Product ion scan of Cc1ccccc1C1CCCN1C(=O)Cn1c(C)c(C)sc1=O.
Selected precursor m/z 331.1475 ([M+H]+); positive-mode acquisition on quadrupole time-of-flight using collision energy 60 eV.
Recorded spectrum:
{[145.1021,2] [C11H13+] [142.0329,8] [C6H8NOS+] [130.0783,3] [C10H10+] [115.0556,2] [C9H7+] [114.0382,100] [C5H8NS+] [105.0708,4] [C8H9+] [87.0272,32]}
CCS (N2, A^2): 173.4
